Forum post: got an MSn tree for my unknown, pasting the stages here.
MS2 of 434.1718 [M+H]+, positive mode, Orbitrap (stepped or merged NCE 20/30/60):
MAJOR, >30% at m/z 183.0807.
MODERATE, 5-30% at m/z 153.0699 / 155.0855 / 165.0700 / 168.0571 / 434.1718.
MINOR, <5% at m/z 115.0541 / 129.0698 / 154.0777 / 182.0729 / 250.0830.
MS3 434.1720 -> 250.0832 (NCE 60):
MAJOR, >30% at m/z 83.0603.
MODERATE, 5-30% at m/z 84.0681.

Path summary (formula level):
C24H24N3O5+ -(C13H12O)-> C11H12N3O4+
- Candidate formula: C24H23N3O5
- Structural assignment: O=C(Oc1ccc([N+](=O)[O-])cc1)N1CCN(Cc2cccc(Oc3ccccc3)c2)CC1
